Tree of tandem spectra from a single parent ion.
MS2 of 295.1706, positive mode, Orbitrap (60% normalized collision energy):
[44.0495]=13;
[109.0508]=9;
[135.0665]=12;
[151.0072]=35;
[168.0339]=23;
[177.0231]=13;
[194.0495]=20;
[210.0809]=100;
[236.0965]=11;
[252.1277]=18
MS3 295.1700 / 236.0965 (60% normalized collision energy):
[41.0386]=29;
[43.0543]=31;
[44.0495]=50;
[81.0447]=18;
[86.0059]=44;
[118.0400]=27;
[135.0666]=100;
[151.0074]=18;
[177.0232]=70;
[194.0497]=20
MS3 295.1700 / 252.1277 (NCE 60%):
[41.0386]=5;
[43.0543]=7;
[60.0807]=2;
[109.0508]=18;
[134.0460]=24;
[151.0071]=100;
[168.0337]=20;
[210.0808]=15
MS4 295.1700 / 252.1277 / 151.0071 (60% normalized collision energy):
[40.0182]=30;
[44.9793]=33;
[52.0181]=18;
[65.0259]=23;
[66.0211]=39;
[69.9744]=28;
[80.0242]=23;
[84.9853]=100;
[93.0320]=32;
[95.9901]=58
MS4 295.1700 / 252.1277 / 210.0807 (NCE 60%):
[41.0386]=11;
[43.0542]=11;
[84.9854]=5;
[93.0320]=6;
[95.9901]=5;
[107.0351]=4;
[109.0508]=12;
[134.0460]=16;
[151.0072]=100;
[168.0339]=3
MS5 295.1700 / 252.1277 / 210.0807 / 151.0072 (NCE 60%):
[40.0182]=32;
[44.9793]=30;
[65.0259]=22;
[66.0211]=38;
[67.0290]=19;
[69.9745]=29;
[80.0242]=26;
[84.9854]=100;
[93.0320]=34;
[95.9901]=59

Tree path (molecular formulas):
C13H23N6S+, minus C3H9N gives C10H14N5S+
C13H23N6S+, minus C2H5N gives C11H18N5S+, minus C3H6 gives C8H12N5S+, minus C3H9N gives C5H3N4S+
Precursor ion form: [M+H]+. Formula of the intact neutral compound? C13H22N6S. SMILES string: CCCNc1nc(SCCC)nc2c1cnn2CCN.
